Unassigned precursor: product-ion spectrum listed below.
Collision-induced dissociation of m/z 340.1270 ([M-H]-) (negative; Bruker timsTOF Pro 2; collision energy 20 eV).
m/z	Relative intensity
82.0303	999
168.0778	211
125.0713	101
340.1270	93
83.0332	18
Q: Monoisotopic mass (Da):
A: 341.1351
Q: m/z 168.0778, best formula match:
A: C7H10N3O2-
Q: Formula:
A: C16H18F3N3O2
Q: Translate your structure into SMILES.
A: Cc1cc(CN(C)C(=O)NC(Cc2ccccc2)C(F)(F)F)no1
Q: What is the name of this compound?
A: 3-methyl-3-[(5-methyl-1,2-oxazol-3-yl)methyl]-1-(1,1,1-trifluoro-3-phenylpropan-2-yl)urea
